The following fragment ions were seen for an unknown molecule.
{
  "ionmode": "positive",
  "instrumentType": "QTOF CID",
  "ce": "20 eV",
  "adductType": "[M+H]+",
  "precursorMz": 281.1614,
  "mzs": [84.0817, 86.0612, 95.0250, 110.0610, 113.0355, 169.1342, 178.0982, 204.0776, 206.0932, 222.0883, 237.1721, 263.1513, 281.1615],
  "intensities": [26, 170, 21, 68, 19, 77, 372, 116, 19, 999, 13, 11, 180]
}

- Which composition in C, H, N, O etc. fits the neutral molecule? C13H20N4O3
- Write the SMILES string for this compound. C1CN(C(=O)N(C)CC)CCC1n1ccc(C(=O)O)n1
